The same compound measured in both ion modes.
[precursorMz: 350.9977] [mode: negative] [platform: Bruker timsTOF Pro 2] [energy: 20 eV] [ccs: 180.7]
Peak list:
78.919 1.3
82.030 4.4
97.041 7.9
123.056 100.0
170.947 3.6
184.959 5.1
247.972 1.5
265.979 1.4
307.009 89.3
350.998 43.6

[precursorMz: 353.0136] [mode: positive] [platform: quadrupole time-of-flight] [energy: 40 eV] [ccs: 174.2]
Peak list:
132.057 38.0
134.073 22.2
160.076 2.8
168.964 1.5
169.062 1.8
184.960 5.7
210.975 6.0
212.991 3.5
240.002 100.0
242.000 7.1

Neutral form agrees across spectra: 352.0050 from 350.9977 as [M-H]-; 352.0063 from 353.0136 as [M+H]+.
So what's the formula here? C14H13BrN2O4
Dominant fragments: from the [M-H]- precursor, 307.009 C13H12BrN2O2-, 184.959 C7H6BrO-, 123.056 C6H7N2O-, 97.041 C4H5N2O-, 82.030 C4H4NO-
Name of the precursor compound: 2-[(8-bromo-2,3,4,5-tetrahydro-1,4-benzoxazepin-4-yl)methyl]-1,3-oxazole-4-carboxylic acid
Structure, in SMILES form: O=C(O)c1coc(CN2CCOc3cc(Br)ccc3C2)n1
